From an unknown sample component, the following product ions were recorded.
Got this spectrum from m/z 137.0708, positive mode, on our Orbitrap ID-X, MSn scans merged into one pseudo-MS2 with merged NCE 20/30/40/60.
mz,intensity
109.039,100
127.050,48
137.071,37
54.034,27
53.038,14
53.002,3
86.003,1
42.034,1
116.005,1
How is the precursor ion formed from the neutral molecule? [M+H-H2O]+
Q: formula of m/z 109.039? C5H5N2O+
Parent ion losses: C2H4 (ethylene) to 109.039
Which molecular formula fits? C7H10N2O2
Anyone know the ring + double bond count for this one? 4
Detected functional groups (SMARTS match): carboxylic acid, pyrazole
SMILES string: C(=O)(O)c1cc(C)n(CC)n1
